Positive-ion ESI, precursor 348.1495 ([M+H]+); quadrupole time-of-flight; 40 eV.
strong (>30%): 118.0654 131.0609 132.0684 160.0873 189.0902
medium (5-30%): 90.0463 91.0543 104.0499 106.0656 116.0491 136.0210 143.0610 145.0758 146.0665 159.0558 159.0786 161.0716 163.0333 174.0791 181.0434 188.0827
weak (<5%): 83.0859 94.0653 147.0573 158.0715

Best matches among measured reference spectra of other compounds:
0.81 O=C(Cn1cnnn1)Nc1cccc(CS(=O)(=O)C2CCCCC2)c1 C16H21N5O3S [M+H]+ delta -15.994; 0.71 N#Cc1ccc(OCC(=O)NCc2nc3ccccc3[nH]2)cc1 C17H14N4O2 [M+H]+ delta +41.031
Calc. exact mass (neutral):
347.1416
Composition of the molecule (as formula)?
C16H21N5O2S
Is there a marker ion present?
91.0543 = benzyl/tropylium
SMILES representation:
n1ncn(CC(=O)Nc2cccc(CS(=O)C3CCCCC3)c2)n1
